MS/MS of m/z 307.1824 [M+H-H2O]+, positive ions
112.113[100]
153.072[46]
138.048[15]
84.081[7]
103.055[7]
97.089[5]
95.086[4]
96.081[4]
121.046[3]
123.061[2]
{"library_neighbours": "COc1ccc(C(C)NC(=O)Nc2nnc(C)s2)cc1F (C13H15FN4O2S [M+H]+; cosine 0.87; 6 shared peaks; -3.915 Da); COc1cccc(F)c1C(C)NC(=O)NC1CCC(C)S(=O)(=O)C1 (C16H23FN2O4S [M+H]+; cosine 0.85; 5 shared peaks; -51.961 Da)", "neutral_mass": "324.1849", "candidate_formulas": "C10H25FN8OS (+0.3 ppm), C17H25FN2O3 (+2.4 ppm), C15H22F2N6 (-5.3 ppm), C10H28N8S2 (-6.6 ppm), C12H23F3N6O (-8.8 ppm); 27 CHNOPSFCl formulas within 10 ppm", "formula": "C17H25FN2O3", "name": "N-[1-(4-fluoro-3-methoxyphenyl)ethyl]-2-(2-hydroxypropan-2-yl)pyrrolidine-1-carboxamide", "smiles": "COc1cc(C(C)NC(=O)N2CCCC2C(C)(C)O)ccc1F", "instrument": "Bruker timsTOF Pro 2", "collision_energy": "40 eV", "ccs": "173.3"}
